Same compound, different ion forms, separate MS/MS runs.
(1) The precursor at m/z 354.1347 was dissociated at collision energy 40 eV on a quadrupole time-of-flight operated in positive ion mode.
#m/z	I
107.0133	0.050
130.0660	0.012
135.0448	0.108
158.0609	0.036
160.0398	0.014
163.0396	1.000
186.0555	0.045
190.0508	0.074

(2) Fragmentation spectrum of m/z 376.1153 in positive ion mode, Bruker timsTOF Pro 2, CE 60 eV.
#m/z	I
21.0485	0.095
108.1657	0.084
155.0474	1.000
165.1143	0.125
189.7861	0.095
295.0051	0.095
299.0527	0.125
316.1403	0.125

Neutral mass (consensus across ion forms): 353.1274 from 354.1347 as [M+H]+; 353.1261 from 376.1153 as [M+Na]+
Which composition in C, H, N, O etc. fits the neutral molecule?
C20H19NO5
Fragmentation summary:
from the [M+Na]+ precursor, 299.0527 C17H10NNaO3+; 155.0474 C9H8NaO+
Give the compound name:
methyl 1-(2,3-dihydro-1,4-benzodioxine-6-carbonyl)-1,2,3,4-tetrahydroquinoline-5-carboxylate
Tentative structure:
COC(=O)c1cccc2c1CCCN2C(=O)c1ccc2c(c1)OCCO2
